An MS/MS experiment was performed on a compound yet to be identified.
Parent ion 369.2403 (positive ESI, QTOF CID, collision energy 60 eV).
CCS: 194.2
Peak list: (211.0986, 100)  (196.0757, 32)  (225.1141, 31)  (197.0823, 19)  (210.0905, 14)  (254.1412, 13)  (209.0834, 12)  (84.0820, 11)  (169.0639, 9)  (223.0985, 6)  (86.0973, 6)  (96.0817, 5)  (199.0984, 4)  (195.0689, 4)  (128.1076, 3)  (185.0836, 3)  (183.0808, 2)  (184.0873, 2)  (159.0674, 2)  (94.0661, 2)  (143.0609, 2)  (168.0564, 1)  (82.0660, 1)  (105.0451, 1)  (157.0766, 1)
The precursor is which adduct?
[M+H]+
What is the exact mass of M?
368.2325
Ion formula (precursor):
C20H29N6O+
Which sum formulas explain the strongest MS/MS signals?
254.1412 C14H16N5+; 225.1141 C13H13N4+; 211.0986 C12H11N4+; 209.0834 C12H9N4+; 197.0823 C11H9N4+
Peak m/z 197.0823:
C11H9N4+
The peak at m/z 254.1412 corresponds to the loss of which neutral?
C6H13NO
Characteristic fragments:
84.0820 = tetrahydropyridinium (piperidine type)
Elemental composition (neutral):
C20H28N6O
IHD?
10
Which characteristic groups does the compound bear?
alcohol; tertiary amine; piperidine; pyrimidine
Can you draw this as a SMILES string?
CN(CC(O)CN1CCC(c2nccc(-c3cncnc3)n2)CC1)C1CC1
Structure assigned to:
1-(4-{[4,5'-bipyrimidin]-2-yl}piperidin-1-yl)-3-[cyclopropyl(methyl)amino]propan-2-ol
